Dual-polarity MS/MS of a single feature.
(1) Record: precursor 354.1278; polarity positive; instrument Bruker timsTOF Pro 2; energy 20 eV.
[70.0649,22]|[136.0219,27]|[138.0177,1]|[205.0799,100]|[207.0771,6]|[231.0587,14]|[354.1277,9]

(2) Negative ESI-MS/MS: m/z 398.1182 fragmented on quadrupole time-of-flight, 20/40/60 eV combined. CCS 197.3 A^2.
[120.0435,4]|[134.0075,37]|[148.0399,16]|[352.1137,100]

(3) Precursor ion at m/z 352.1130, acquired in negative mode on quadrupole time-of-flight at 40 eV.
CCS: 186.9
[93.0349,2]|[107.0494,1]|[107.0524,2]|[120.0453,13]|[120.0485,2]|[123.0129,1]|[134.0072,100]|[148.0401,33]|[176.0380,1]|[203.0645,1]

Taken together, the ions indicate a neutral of 353.1205 from 354.1278 as [M+H]+, 353.1200 from 398.1182 as [M+HCOO]-, 353.1203 from 352.1130 as [M-H]-.
- Formula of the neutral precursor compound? C19H19N3O2S
- For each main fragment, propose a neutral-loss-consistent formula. from the [M-H]- precursor, 148.0401 C8H6NO2-; 134.0072 C7H4NS-; 120.0453 C7H6NO-
- Structural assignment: O=C(NCc1cccc(O)c1)N1CCCC1c1nc2ccccc2s1
